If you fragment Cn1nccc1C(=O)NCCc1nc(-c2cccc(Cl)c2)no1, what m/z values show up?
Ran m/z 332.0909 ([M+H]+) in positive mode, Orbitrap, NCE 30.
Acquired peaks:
[55.0176,45] (C3H3O+); [83.0600,9] (C4H7N2+); [95.0601,3]; [109.0393,100] (C5H5N2O+); [126.0659,21] (C5H8N3O+); [138.0660,11] (C6H8N3O+); [207.0322,22] (C10H8ClN2O+)
